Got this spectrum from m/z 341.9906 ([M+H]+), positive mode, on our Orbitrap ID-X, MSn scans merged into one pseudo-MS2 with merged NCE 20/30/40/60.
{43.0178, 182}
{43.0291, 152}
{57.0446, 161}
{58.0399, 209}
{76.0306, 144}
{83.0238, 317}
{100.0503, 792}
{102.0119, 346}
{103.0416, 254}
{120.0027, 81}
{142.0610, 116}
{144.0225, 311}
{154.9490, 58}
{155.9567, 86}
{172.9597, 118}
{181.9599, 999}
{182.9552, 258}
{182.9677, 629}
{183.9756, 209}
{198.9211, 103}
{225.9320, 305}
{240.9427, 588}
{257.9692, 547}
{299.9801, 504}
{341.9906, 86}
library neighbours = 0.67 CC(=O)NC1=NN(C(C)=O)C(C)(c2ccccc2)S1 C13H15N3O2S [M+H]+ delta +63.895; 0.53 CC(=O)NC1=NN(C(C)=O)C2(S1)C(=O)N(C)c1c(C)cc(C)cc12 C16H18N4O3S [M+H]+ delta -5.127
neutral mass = 340.9834
formula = C12H12BrN3O2S
fragments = 257.9692 C8H9BrN3S+; 240.9427 C8H6BrN2S+; 182.9677 C7H6BrN+; 181.9599 C7H5BrN+; 100.0503 C3H6N3O+
groups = amide; thioether; benzene ring; aryl bromide
smiles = CC(=O)NC1=NN(C(C)=O)C(c2ccc(Br)cc2)S1
